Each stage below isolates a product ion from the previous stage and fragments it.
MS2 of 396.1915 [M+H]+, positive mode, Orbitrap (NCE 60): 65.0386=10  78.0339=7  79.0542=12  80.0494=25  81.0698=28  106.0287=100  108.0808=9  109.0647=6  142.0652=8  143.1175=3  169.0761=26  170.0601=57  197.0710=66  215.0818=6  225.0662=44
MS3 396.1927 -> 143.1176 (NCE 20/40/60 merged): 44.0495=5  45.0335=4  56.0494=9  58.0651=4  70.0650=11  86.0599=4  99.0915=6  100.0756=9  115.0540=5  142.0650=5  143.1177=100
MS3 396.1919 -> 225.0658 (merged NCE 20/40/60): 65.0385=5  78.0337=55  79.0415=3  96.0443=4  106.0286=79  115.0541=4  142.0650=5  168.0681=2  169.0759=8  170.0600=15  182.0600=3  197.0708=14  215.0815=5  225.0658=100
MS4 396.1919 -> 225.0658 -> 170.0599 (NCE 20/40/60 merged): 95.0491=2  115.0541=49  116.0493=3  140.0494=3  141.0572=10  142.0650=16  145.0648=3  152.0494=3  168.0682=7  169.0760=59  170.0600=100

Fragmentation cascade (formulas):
C22H26N3O4+ -(C9H17NO2)-> C13H9N2O2+ -(C2HNO)-> C11H8NO+
formula: C22H25N3O4
smiles: CCOC1CC(NC(=O)c2cccc(NC(=O)c3cccnc3)c2)C12CCCO2
